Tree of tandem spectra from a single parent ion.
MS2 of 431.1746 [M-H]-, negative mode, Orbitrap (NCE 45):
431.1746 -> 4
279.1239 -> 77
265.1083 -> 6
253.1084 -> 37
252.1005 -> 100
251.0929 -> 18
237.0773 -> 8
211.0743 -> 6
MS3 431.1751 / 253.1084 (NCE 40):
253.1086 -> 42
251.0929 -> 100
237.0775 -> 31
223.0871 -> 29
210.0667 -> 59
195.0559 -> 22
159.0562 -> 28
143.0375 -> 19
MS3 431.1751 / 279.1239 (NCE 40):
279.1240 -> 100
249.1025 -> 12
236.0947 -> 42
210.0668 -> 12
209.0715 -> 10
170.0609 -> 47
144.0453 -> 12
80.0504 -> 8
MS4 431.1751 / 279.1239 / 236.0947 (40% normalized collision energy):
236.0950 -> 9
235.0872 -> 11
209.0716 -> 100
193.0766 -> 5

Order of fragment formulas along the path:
C21H27N4O4S-, minus C7H14O3S gives C14H13N4O-
C21H27N4O4S-, minus C5H12O3S gives C16H15N4O-, minus CH3N2 gives C15H12N2O-
{"formula": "C21H28N4O4S", "name": "RIP2 kinase inhibitor 2", "smiles": "COCCOc1cc2nccc(Nc3n[nH]c(C)c3C)c2cc1S(=O)(=O)C(C)(C)C"}
